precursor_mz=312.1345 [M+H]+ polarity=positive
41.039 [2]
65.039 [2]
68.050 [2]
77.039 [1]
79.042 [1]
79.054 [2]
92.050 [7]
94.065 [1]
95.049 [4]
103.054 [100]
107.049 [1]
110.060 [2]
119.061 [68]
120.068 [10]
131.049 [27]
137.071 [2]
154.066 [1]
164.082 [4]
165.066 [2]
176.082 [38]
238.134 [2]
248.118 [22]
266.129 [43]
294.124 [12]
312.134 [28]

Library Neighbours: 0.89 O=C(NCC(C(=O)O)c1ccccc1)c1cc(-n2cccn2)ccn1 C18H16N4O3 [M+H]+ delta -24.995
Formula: C17H17N3O3
Precursor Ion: C17H18N3O3+
Smiles: O=C(NCC(C(=O)O)c1ccccc1)c1ccnc(C2CC2)n1
Instrument: Orbitrap ID-X
Collision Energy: stepped or merged NCE 20/30/60
